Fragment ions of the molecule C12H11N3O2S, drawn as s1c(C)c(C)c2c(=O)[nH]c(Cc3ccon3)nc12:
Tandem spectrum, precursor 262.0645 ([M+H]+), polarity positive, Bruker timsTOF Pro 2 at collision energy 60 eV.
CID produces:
| m/z | rel. int. | ion |
|---|---|---|
| 77.039 | 15 |  |
| 82.030 | 8 | C4H4NO+ |
| 92.050 | 15 |  |
| 93.058 | 13 |  |
| 94.066 | 10 |  |
| 97.011 | 21 |  |
| 99.027 | 12 |  |
| 104.050 | 12 |  |
| 105.056 | 7 |  |
| 109.012 | 8 |  |
| 110.019 | 11 |  |
| 111.027 | 23 |  |
| 122.007 | 7 |  |
| 123.015 | 10 |  |
| 126.038 | 13 |  |
| 136.023 | 12 |  |
| 138.038 | 26 |  |
| 166.033 | 100 |  |
| 179.028 | 7 | C8H7N2OS+ |
| 193.043 | 9 | C9H9N2OS+ |
